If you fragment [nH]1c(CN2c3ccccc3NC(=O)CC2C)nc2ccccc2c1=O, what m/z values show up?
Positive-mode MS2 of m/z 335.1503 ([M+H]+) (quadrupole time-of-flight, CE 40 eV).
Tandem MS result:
- large, 30-100%: 147.092 171.092 317.140
- medium, 5-30%: 107.061 147.056 157.077 158.084 159.092
Collision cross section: 176.2
